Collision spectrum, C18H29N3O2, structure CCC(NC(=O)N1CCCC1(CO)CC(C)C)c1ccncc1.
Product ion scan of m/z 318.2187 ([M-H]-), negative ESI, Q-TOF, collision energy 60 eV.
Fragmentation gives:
30-100%: 78.035 [C5H4N-] | 5-30%: 85.066 [C5H9O-]; 132.032 [C7H4N2O-] | 0-5%: 131.049; 133.039 [C7H5N2O-]; 134.097 [C9H12N-]; 143.060 [C9H7N2-]; 144.057 [C8H6N3-]
CCS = 179.5
